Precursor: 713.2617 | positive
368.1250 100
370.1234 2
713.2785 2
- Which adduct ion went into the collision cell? [2M+Na]+
- Neutral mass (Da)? 345.1358
- MolecularFormula: C14H23N3O5S
- Ring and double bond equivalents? 5
- Instrument: Bruker timsTOF Pro 2
- CE: stepped 20/40/60 eV
- Collision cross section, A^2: 264.5
